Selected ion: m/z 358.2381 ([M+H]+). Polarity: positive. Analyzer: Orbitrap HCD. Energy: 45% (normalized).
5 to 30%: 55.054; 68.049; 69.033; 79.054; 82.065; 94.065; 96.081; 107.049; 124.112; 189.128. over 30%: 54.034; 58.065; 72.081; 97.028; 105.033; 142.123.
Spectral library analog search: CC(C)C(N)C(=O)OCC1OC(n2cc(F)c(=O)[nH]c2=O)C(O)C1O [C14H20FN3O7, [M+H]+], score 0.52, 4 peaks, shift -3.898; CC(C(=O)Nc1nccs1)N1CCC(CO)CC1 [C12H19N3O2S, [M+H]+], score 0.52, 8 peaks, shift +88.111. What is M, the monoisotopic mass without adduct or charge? 357.2304. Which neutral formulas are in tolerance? C13H33FN5O3P (+0.9 ppm), C22H31NO3 (+1.2 ppm), C17H31F4NO2 (+4.8 ppm); 12 CHNOPSFCl formulas within 5 ppm. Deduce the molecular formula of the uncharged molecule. C22H31NO3. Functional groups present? ester; alcohol; tertiary amine; benzene ring; alkyne. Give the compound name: oxybutynin. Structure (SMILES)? CCN(CC)CC#CCOC(=O)C(O)(c1ccccc1)C1CCCCC1.
